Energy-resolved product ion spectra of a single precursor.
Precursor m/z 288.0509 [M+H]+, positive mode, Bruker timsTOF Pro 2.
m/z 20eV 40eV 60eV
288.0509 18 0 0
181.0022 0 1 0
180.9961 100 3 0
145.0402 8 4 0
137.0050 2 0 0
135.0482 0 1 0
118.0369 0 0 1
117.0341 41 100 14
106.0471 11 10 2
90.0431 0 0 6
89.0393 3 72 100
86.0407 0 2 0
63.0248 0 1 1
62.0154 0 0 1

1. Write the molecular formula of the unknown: C12H11F2NO3S
2. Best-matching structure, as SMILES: O=S(=O)(c1cccc2ccoc12)N1CC(F)C(F)C1
3. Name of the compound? (3R,4S)-1-(1-benzofuran-7-sulfonyl)-3,4-difluoropyrrolidine
